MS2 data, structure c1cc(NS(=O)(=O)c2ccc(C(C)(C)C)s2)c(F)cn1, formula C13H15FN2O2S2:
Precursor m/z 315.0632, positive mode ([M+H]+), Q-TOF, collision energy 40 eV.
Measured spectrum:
(77.039, 66)
(79.055, 67)
(91.055, 140)
(93.071, 101)
(95.086, 54)
(97.011, 59)
(99.027, 48)
(105.070, 274)
(106.078, 158)
(111.034, 452) [C5H4FN2+]
(112.041, 162)
(127.058, 1000) [C7H11S+]
(139.058, 53) [C8H11S+]
(174.998, 522) [C5H4FN2O2S+]
(203.020, 341) [C8H11O2S2+]
(235.071, 51)
CCS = 175.6
